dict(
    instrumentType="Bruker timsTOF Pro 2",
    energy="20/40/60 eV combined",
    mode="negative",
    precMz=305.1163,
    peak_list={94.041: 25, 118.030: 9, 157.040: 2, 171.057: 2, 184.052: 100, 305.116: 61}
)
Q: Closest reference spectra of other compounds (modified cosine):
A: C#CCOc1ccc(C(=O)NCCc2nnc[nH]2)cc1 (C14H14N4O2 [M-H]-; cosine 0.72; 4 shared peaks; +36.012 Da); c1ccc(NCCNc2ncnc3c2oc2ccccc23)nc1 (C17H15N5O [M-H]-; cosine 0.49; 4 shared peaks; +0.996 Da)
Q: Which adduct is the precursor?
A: [M-H]-
Q: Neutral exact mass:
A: 306.1229
Q: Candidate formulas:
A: C16H14N6O (+2.2 ppm), C15H18F4O2 (-2.3 ppm), C18H23ClS (+8.7 ppm); 43 CHNOPSFCl formulas within 10 ppm
Q: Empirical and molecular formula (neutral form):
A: C16H14N6O
Q: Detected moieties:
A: benzene ring; furan; pyrimidine
Q: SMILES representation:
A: c1(NCCNc2cnccn2)ncnc2c1oc1ccccc12
